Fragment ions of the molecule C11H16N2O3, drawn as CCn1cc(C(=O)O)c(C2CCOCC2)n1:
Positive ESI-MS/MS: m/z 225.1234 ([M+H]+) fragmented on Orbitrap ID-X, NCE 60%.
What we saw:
ProductMz | 79.0539 | 80.0491 | 81.0444 | 94.0648 | 95.0488 | 106.0648 | 107.0601 | 109.0394 | 109.0757 | 118.0523 | 131.0601 | 132.0679 | 133.0758 | 135.0550 | 146.0836 | 161.1071
Relative | 578 | 517 | 298 | 294 | 181 | 829 | 252 | 321 | 311 | 266 | 182 | 289 | 1000 | 189 | 178 | 197
assignment | - | C5H6N+ | C4H5N2+ | - | - | C7H8N+ | C6H7N2+ | C5H5N2O+ | C6H9N2+ | C7H6N2+ | C8H7N2+ | C8H8N2+ | C8H9N2+ | C7H7N2O+ | C9H10N2+ | C10H13N2+
